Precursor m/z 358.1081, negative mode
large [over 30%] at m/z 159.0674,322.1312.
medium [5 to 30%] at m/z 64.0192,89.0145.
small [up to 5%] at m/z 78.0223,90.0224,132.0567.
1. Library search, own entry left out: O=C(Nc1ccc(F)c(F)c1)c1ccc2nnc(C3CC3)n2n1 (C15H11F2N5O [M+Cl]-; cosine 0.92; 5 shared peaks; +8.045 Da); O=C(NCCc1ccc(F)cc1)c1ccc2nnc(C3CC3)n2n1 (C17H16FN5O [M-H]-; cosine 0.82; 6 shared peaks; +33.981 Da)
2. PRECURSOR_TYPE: [M+Cl]-
3. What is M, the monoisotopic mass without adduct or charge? 323.1382
4. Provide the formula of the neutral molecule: C17H17N5O2
5. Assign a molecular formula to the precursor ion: C17H17ClN5O2-
6. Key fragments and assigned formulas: 322.1312 C17H16N5O2-; 159.0674 C8H7N4-
7. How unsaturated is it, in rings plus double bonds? 12
8. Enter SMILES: COc1ccc(NC(=O)c2ccc3nnc(C4CC4)n3n2)c(C)c1
9. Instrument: Orbitrap ID-X, MSn scans merged into one pseudo-MS2
10. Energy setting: NCE 15/20/40/60 merged
